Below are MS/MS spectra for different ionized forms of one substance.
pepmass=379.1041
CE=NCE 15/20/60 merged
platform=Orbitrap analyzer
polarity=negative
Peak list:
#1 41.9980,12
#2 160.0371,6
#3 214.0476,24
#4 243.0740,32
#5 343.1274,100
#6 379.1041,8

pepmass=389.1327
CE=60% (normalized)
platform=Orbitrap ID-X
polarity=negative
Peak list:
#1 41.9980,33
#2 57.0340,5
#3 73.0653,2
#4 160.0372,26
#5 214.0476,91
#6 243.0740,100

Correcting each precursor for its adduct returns 344.1347 from 379.1041 as [M+Cl]-; 344.1345 from 389.1327 as [M+HCOO]-.
Neutral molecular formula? C16H19F3N2O3
Which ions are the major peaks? from the [M+HCOO]- precursor, 57.0340 C3H5O-; 41.9980 CNO-
What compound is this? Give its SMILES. C(C)(C)(C)OC(=O)N1CC(C(=O)Nc2cccc(C(F)(F)F)c2)C1
